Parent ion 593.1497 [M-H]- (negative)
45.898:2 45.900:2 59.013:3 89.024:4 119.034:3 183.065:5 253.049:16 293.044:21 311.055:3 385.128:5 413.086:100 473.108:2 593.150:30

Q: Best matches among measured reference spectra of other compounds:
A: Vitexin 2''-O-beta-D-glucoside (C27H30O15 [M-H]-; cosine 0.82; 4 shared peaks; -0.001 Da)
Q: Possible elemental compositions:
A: C27H30O15 (-2.5 ppm), C15H28ClF5N8O9 (-3.1 ppm), C26H30F4O9S (+3.9 ppm), C29H36Cl2N2O3S2 (+4.3 ppm), C22H39Cl2F2N4O2PS2 (-4.6 ppm); 455 CHNOPSFCl formulas within 5 ppm
Q: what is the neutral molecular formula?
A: C27H30O15
Q: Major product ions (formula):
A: 413.086 C21H17O9-, 385.128 C21H21O7-, 293.044 C17H9O5-, 253.049 C15H9O4-, 89.024 C3H5O3-
Q: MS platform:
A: Orbitrap ID-X
Q: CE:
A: NCE 20%
